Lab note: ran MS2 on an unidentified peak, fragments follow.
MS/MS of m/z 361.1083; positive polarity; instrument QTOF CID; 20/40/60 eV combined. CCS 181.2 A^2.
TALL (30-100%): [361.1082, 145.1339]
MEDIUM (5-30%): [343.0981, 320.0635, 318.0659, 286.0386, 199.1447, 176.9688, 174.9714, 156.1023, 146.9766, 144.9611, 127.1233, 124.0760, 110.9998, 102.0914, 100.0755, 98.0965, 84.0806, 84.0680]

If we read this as [M+H]+, the neutral should be 361.1083 - 1.0073 = 360.1010 Da.
My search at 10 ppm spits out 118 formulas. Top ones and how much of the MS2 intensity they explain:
C10H19F2N4O6P 0.0 ppm, 89%
C16H22Cl2N2O3 +0.8 ppm, 89%
C15H22ClN2O4P +1.3 ppm, 89%
C14H18ClFN4O4 +2.7 ppm, 82%
Candidate C16H22Cl2N2O3 preferred (+0.8 ppm, RDBE 6); candidates such as C10H19F2N4O6P achieve the same coverage only with more heteroatom kinds.
Diagnostic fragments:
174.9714 C7H5Cl2O+, loss of C9H18N2O2
145.1339 C7H17N2O+, loss of C9H6Cl2O2
127.1233 C7H15N2+, loss of C9H8Cl2O3
110.9998 C6H4Cl+, loss of C10H19ClN2O3
98.0965 C6H12N+, loss of C10H11Cl2NO3
Each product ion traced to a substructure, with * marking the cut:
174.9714 *COc1ccc(Cl)cc1Cl
145.1339 *N1CCN(CC(C)O)CC1
127.1233 *C(C)CN1CCN(*)CC1
Compound: CC(O)CN1CCN(C(=O)CCOc2ccc(Cl)cc2Cl)CC1; Formula: C16H22Cl2N2O3
The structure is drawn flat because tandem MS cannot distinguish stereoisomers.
